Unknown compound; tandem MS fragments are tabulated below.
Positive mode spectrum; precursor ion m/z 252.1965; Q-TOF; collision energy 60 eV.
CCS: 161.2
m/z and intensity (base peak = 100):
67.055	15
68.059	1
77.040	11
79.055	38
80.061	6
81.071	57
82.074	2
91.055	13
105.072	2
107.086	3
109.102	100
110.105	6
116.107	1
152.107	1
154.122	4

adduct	[M+H]+
formula	C15H25NO2
smiles	O=C(NC1CCCOCC1)C1CC2CCC1CC2
